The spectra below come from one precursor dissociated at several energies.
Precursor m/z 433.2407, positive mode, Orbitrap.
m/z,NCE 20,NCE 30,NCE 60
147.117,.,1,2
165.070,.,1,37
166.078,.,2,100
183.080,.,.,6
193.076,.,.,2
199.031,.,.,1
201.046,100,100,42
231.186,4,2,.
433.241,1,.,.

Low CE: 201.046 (C13H10Cl+) most intense. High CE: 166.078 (C13H10+) most intense.
What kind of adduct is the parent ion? [M+H]+. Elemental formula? C28H33ClN2. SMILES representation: CC(C)(C)c1ccc(CN2CCN(C(c3ccccc3)c3ccc(Cl)cc3)CC2)cc1. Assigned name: Buclizine.
